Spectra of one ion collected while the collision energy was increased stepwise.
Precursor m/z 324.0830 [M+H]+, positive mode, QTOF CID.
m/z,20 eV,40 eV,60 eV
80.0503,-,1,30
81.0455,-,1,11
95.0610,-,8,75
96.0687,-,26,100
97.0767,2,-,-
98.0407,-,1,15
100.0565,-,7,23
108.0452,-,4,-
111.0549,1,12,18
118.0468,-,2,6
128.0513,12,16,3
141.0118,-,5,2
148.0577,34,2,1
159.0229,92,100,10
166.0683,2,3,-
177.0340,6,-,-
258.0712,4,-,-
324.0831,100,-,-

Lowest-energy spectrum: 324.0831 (C11H16F2N3O4S+) on top. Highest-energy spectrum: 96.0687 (C5H8N2+) on top.
1. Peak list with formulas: 148.0577 C6H8F2NO+; 100.0565 C5H7FN+; 96.0687 C5H8N2+
2. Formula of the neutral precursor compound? C11H15F2N3O4S
3. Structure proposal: Cc1n[nH]c(C)c1S(=O)(=O)N1CCC(C(=O)O)C(F)(F)C1
